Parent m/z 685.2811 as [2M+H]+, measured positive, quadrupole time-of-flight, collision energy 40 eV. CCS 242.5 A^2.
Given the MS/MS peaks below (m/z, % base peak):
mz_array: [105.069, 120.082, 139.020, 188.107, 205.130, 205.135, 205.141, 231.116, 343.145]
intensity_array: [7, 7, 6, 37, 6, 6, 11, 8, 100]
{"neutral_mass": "342.1380", "formula": "C19H19FN2O3", "precursor_ion": "C38H39F2N4O6+", "fragments": "343.145 C19H20FN2O3+; 188.107 C12H14NO+; 105.069 C8H9+", "smiles": "O=C(NCc1ccccc1CN1CCCC1=O)c1c(O)cccc1F"}
